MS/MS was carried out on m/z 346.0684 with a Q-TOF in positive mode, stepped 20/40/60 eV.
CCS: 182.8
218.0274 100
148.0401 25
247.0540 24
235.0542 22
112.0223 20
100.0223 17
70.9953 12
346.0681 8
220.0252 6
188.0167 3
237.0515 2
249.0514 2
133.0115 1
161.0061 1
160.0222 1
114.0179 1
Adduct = [M+H]+
Formula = C16H15N3O2S2
Rdbe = 11
Smiles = c1csc(CCNCc2csc(-c3ccc4c(c3)OCO4)n2)n1
